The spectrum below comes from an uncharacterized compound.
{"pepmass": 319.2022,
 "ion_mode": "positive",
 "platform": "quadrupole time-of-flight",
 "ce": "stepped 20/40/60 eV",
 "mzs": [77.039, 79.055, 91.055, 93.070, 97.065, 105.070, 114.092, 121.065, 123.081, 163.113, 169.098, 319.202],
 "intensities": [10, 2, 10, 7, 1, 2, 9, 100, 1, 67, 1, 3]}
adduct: [M+H]+
neutral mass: 318.1943
precursor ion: C18H27N2O3+
fragments: 163.113 C11H15O+; 121.065 C8H9O+; 114.092 C6H12NO+; 93.070 C7H9+; 91.055 C7H7+; 77.039 C6H5+
diagnostic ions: 91.055 = benzyl/tropylium; 77.039 = phenyl
formula: C18H26N2O3
rdbe: 7
groups: urea, benzene ring
smiles: Cc1ccc(CNC(=O)NC2CC3CCC2O3)c(OC(C)C)c1
